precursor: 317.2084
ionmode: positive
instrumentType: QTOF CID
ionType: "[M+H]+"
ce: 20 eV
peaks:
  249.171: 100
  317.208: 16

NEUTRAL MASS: 316.2012
FORMULA: C16H24N6O
NAME: 5-[(3R,4R)-4-cyclopropyl-1-[2-(1H-imidazol-1-yl)ethyl]pyrrolidin-3-yl]-3-(methoxymethyl)-1H-1,2,4-triazole
SMILES: COCc1n[nH]c(C2CN(CCn3ccnc3)CC2C2CC2)n1
